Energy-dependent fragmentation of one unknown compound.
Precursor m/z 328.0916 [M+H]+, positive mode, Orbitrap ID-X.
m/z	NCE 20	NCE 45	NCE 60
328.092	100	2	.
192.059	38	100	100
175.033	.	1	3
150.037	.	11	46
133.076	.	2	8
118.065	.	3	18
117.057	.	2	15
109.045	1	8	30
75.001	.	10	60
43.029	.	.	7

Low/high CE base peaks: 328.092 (C17H15FN3OS+) / 192.059 (C9H10N3S+).
Q: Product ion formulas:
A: 192.059 C9H10N3S+; 118.065 C8H8N+; 117.057 C8H7N+; 109.045 C7H6F+
Q: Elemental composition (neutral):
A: C17H14FN3OS
Q: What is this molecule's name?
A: 2-(4-fluorophenyl)-N-[5-(2-methylphenyl)-1,3,4-thiadiazol-2-yl]acetamide
Q: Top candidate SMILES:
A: Cc1ccccc1-c1nnc(NC(=O)Cc2ccc(F)cc2)s1
